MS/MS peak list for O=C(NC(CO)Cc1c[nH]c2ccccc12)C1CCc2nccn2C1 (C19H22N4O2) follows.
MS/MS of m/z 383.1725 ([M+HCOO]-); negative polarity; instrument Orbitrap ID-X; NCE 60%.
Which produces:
41.9981 (100), 44.9977 (24), 80.0374 (10), 93.0453 (15), 106.0531 (13), 116.0500 (7), 119.0610 (7), 121.0765 (93), 130.0657 (5), 135.0557 (5), 146.0718 (50), 147.0557 (18), 153.0578 (5), 154.0656 (51), 164.0822 (75), 189.1023 (6)
